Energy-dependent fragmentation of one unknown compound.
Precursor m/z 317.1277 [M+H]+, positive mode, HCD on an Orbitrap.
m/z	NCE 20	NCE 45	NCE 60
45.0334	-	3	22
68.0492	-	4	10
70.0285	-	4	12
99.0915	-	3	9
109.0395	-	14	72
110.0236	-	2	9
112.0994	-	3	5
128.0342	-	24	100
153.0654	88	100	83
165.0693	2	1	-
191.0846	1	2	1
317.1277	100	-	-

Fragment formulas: 153.0654 C7H9N2O2+, 109.0395 C5H5N2O+, 70.0285 C3H4NO+. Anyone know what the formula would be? C12H20N4O4S. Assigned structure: Cc1cc(C(=O)NCCN2CCN(S(C)(=O)=O)CC2)no1.
